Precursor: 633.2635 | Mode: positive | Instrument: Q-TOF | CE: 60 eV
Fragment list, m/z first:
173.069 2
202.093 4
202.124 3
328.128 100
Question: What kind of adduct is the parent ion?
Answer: [2M+Na]+
Question: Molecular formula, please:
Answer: C15H19N3O4
Question: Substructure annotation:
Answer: carboxylic acid, amide, furan, pyrazole
Question: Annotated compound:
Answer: 5-{[(3-tert-butyl-1H-pyrazol-5-yl)formamido]methyl}-3-methylfuran-2-carboxylic acid
Question: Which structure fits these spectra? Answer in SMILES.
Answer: Cc1cc(CNC(=O)c2cc(C(C)(C)C)n[nH]2)oc1C(=O)O
